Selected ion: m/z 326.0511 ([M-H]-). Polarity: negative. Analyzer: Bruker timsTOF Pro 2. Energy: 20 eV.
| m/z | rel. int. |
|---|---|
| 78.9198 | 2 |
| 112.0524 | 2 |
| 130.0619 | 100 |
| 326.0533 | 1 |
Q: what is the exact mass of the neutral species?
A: 327.0582
Q: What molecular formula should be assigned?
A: C13H18BrN3O2
Q: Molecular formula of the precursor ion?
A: C13H17BrN3O2-
Q: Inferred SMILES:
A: Brc1ccc(CC(C)NC(=O)CNC(=O)CN)cc1
